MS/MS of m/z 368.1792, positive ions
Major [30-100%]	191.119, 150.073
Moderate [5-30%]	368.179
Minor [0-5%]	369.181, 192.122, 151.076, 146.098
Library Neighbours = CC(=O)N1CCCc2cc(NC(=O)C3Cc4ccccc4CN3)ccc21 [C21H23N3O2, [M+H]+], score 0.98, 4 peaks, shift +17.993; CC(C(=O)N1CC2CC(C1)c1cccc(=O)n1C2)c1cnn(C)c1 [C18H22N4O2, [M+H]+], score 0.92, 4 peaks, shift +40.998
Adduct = [M+H]+
Candidate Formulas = C17H28ClF2NO3 (-1.8 ppm), C18H23F2N3O3 (+3.2 ppm), C15H28Cl2FN5 (+3.7 ppm), C20H30ClNOS (-4.7 ppm), C14H30N3O4PS (+6.7 ppm); 56 CHNOPSFCl formulas within 10 ppm
Formula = C18H23F2N3O3
Smiles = O=C(NC1CCCN(c2ccccc2)C1=O)C1COCCN1CC(F)F
Instrument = Bruker timsTOF Pro 2
Collision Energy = 20 eV
Ccs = 181.3
